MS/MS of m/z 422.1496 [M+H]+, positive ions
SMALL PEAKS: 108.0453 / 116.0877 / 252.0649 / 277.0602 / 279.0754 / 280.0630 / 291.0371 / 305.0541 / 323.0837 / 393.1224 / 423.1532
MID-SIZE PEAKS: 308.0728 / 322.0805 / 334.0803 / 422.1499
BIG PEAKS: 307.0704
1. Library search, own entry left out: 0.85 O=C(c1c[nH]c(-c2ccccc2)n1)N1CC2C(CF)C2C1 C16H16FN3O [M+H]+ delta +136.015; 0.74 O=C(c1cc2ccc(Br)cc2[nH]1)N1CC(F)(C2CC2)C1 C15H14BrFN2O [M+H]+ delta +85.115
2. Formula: C21H19F4N3O2
3. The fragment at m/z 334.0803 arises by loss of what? C5H9F
4. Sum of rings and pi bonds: 12
5. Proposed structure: C1C(CF)CCCN1C(=O)c1cc(-c2cccc(C(F)(F)F)c2)nc2onc(C)c12
6. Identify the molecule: 3-(fluoromethyl)-1-{3-methyl-6-[3-(trifluoromethyl)phenyl]-[1,2]oxazolo[5,4-b]pyridine-4-carbonyl}piperidine
7. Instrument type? Bruker timsTOF Pro 2
8. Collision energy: 40 eV
9. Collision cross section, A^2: 271.2
